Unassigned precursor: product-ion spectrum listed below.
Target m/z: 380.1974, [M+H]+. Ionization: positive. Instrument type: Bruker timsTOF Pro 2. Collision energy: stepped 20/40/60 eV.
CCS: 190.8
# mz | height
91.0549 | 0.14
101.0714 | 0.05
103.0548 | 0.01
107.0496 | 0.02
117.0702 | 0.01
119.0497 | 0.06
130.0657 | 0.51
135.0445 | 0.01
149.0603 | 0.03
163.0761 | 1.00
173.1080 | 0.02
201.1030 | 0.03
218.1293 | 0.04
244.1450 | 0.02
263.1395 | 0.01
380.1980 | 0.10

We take [M+H]+, so the intact neutral weighs 380.1974 - 1.0073 = 379.1901 Da.
Filtering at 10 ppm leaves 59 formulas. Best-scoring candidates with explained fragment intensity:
C22H25N3O3 +1.4 ppm, 100%
C19H26FN3O4 -1.6 ppm, 100%
C20H30NO4P -3.0 ppm, 91%
C16H26N7O2P +4.1 ppm, 100%
C15H22FN9O2 +5.5 ppm, 99%
Tied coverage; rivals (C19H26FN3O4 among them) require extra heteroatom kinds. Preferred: C22H25N3O3, +1.4 ppm, RDBE 12.
Given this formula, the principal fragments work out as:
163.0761 C10H11O2+, loss of C12H15N3O
130.0657 C9H8N+, loss of C13H18N2O3
119.0497 C8H7O+, loss of C14H19N3O2
101.0714 C4H9N2O+, loss of C18H17NO2
91.0549 C7H7+, loss of C15H19N3O3; benzyl/tropylium
Fragment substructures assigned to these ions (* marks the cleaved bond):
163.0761 *C(C)c1ccc2c(c1)OCCO2
130.0657 *Cc1ccc2[nH]ccc2c1
101.0714 *CN(CC)C(=O)N*
Correct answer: c1c(C(C)NC(=O)N(CC)Cc2ccc3[nH]ccc3c2)ccc2c1OCCO2 with formula C22H25N3O3
